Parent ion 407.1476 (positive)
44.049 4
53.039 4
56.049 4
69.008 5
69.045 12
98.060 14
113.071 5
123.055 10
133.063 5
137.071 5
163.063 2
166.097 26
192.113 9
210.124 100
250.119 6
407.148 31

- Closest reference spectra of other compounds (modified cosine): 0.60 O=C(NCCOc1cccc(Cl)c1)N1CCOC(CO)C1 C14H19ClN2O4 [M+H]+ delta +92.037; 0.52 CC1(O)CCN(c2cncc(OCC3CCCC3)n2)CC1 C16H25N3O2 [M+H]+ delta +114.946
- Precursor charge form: [M+H]+
- Molecular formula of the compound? C19H23ClN4O4
- Propose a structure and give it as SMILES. CCc1cc(=O)n(CC(=O)Nc2ccc(OC)c(Cl)c2)c(N2CCOCC2)n1
- Which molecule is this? N-(3-CHLORO-4-METHOXYPHENYL)-2-[4-ETHYL-2-(MORPHOLIN-4-YL)-6-OXO-1,6-DIHYDROPYRIMIDIN-1-YL]ACETAMIDE
- Which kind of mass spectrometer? Orbitrap ID-X, MSn scans merged into one pseudo-MS2
- Collision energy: NCE 20/40/45/60 merged
